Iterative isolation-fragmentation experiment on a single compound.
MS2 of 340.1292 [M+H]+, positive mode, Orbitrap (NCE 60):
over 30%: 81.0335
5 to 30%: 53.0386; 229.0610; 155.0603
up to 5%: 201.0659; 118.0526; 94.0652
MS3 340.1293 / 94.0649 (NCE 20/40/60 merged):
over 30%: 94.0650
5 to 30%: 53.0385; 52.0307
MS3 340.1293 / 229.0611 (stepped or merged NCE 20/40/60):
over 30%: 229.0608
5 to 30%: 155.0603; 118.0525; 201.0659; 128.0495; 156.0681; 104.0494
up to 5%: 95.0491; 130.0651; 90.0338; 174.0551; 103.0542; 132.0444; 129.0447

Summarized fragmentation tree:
C18H18N3O4+, minus C12H10N2O4 gives C6H8N+
C18H18N3O4+, minus C6H9NO gives C12H9N2O3+
Q: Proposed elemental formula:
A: C18H17N3O4
Q: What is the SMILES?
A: Cc1c(C(=O)O)cnn1-c1ccc(C(=O)N(C)Cc2ccoc2)cc1
